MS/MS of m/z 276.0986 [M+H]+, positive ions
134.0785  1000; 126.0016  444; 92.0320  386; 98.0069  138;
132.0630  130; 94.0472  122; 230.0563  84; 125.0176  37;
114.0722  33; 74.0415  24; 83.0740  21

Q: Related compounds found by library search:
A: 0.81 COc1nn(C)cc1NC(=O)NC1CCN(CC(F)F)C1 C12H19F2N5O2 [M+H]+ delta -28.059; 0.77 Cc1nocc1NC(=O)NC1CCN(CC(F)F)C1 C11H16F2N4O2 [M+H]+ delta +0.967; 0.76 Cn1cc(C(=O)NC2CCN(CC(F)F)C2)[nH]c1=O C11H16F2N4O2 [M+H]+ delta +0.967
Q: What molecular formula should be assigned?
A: C11H15F2N3OS
Q: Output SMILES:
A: Cc1cc(C(=O)NC2CCN(CC(F)F)C2)ns1
Q: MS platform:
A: Bruker timsTOF Pro 2
Q: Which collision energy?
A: 40 eV
Q: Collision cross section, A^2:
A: 159.4
